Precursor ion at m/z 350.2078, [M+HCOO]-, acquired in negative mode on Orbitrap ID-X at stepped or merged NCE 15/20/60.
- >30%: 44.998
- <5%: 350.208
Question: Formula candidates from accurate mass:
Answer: C12H28ClN7 (+0.4 ppm), C17H27N3O2 (-2.4 ppm), C10H24FN9O (+2.7 ppm), C10H27N9S (-4.6 ppm)
Question: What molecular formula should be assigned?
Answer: C17H27N3O2
Question: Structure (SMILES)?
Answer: C1(C(=O)N2CCC(NC(=O)NCC3=CCCCC3)CC2)CC1
Question: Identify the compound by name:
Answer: 3-[(cyclohex-1-en-1-yl)methyl]-1-(1-cyclopropanecarbonylpiperidin-4-yl)urea
